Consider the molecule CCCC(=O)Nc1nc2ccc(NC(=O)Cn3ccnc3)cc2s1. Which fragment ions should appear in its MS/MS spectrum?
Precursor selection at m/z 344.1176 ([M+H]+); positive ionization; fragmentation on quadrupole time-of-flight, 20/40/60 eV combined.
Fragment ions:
LARGE [over 30%]: 178.044; 206.039; 274.076; 344.119 | MEDIUM [5 to 30%]: 69.046; 150.025; 151.033; 164.025 | SMALL [up to 5%]: 136.022; 137.019; 147.056; 163.033; 173.059
